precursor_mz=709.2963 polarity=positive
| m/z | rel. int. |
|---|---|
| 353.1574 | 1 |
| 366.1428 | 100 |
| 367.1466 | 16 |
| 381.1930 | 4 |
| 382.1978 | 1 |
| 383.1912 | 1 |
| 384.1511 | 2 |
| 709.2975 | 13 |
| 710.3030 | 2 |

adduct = [2M+Na]+
neutral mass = 343.1532
formula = C18H21N3O4
instrument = Bruker timsTOF Pro 2
collision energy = 20 eV
ccs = 269.2
